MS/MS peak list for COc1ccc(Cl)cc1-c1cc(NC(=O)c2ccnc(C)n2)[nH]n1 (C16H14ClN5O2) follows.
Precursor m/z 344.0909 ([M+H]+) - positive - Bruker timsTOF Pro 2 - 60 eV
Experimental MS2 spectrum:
66.0340 <14> | 93.0450 <100> | 95.0608 <15> | 152.0028 <7> | 165.0108 <3> | 172.0519 <3> | 192.0087 <3> | 235.0150 <15>
Collision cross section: 183.2
